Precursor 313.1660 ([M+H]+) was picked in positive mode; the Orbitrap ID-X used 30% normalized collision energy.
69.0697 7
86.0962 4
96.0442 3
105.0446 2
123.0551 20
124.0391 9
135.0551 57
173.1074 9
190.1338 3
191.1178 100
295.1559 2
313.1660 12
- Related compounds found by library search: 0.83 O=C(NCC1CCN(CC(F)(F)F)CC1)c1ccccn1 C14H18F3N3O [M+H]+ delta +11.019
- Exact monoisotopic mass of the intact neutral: 312.1586
- What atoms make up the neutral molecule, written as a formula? C17H20N4O2
- Fragment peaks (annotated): 191.1178 C11H15N2O+; 190.1338 C11H16N3+; 173.1074 C11H13N2+; 135.0551 C7H7N2O+; 123.0551 C6H7N2O+; 86.0962 C5H12N+; 69.0697 C5H9+
- Suggested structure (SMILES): c1ccc(C(=O)NCCCCCNC(=O)c2ccccn2)nc1
